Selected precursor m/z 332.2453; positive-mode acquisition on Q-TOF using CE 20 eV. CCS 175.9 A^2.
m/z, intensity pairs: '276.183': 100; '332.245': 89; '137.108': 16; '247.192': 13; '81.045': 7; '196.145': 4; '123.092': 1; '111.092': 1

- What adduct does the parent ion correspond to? [M+H]+
- Which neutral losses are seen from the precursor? C4H8 (butene) to 276.183
- So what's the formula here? C18H29N5O
- Proposed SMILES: Cc1nn(C)c(C)c1C1OCCC1NCc1cnn(C(C)(C)C)c1
